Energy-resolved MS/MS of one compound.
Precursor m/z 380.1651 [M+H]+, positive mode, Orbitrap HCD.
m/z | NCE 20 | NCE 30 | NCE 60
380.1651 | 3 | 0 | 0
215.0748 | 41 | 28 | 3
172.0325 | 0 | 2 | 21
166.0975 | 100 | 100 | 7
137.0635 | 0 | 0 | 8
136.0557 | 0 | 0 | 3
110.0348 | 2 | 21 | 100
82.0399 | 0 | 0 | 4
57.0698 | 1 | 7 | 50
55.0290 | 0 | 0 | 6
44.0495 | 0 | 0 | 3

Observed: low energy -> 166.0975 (C8H12N3O+) base peak; high energy -> 110.0348 (C4H4N3O+) base peak.
Formula	C18H23ClFN5O
Smiles	CC(C)Cn1cc(NC(=O)N2CCN(c3ccc(F)cc3Cl)CC2)cn1
